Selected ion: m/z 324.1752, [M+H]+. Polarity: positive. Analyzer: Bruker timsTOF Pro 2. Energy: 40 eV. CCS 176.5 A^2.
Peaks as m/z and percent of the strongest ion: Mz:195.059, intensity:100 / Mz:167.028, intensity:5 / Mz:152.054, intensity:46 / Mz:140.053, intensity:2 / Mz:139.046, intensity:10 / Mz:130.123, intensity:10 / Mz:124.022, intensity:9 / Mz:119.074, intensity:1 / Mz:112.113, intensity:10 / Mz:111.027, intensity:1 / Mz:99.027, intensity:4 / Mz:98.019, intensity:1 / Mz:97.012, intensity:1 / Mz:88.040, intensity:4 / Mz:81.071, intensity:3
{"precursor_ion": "C16H26N3O2S+", "fragments": "195.059 C9H11N2OS+, 152.054 C8H10NS+, 130.123 C7H16NO+", "formula": "C16H25N3O2S", "smiles": "C1(O)CCCC1CN(C)C(=O)NCCc1nc(C2CC2)cs1"}
